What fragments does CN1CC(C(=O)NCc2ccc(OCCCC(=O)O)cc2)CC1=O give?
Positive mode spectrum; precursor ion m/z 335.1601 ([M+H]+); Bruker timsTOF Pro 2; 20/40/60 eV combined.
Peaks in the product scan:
large (above 30% of base peak) | 107.0497
medium (5-30%) | 193.0865 175.0758 87.0449 77.0395
small (below 5%) | 335.1611 317.1502 155.0819 133.0291
